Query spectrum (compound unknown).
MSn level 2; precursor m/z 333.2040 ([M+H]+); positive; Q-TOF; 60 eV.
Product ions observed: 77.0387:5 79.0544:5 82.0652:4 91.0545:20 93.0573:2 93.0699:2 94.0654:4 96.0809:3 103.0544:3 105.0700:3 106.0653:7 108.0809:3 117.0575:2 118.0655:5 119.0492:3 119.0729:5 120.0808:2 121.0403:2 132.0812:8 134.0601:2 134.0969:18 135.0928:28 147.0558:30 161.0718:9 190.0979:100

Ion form [M+H]+; neutral M computed as 333.2040 - 1.0073 = 332.1967.
10 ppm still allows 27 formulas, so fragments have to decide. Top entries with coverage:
C13H25FN6O3 -1.5 ppm, 41%
C16H24N6O2 +2.0 ppm, 90%
C14H29N4O3P -3.0 ppm, 41%
C11H25ClN10 +4.5 ppm, 82%
C11H22F2N10 -9.0 ppm, 37%
Record: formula C16H24N6O2; mass accuracy +2.0 ppm; RDBE 8; chosen by fragment support.
Going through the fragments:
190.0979 C10H12N3O+, loss of C6H13N3O
161.0718 C9H9N2O+, loss of C7H16N4O
147.0558 C8H7N2O+, loss of C8H18N4O
135.0928 C8H11N2+, loss of C8H14N4O2
119.0729 C8H9N+, loss of C8H16N5O2
118.0655 C8H8N+, loss of C8H17N5O2
106.0653 C7H8N+, loss of C9H17N5O2
Cleavage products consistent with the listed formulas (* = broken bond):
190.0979 *CN1CCCC(c2cc(C(*)=O)[nH]n2)C1
Spectrum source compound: CC(C)(C)c1noc(CN2CCCC(c3cc(C(N)=O)[nH]n3)C2)n1, C16H24N6O2.
